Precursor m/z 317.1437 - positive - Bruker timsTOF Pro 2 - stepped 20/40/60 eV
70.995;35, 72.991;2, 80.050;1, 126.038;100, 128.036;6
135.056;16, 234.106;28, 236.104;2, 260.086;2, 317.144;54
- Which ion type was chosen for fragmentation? [M+H]+
- neutral_monoisotopic_mass: 316.1358
- What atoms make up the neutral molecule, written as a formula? C16H20N4OS
- Canonical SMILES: C=CCNC(=O)c1ccc(N(C)Cc2csc(CC)n2)nc1
